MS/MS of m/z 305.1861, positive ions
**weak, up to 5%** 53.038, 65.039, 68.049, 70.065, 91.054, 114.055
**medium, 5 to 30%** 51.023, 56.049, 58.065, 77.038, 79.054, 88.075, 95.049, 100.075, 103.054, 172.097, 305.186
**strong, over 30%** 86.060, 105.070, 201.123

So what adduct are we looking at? [M+H]+. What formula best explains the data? C17H24N2O3. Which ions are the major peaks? 201.123 C9H17N2O3+; 105.070 C8H9+; 95.049 C6H7O+; 88.075 C4H10NO+; 86.060 C4H8NO+; 58.065 C3H8N+; 56.049 C3H6N+; 51.023 C4H3+. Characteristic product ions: 100.075 = methylene-morpholinium, 77.038 = phenyl. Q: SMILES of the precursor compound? CC(c1ccccc1)N1CCOC(C(=O)N2CCOCC2)C1. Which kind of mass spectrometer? Orbitrap ID-X, MSn scans merged into one pseudo-MS2. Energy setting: stepped or merged NCE 20/30/40/60.
